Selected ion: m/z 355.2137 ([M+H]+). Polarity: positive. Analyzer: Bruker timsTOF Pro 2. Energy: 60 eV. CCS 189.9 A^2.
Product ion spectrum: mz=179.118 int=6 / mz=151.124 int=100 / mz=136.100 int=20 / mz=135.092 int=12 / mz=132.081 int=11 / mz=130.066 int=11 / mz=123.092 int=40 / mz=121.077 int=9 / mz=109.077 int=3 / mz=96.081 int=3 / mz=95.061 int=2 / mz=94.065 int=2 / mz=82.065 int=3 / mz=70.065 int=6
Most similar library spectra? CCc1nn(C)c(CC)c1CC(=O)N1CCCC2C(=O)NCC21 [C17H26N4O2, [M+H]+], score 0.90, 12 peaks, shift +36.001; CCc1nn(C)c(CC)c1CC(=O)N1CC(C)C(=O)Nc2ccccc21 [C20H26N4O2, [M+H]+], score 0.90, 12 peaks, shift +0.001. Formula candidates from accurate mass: C20H26N4O2 (+2.4 ppm), C10H24F2N10O2 (+3.5 ppm), C14H28F2N4O4 (-4.1 ppm); 38 CHNOPSFCl formulas within 10 ppm. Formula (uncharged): C20H26N4O2. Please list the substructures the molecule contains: amide; benzene ring; pyrazole. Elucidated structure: CCc1nn(C)c(CC)c1CC(=O)N1Cc2ccccc2CC1C(N)=O. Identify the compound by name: (3S)-2-[2-(3,5-diethyl-1-methyl-1H-pyrazol-4-yl)acetyl]-1,2,3,4-tetrahydroisoquinoline-3-carboxamide.
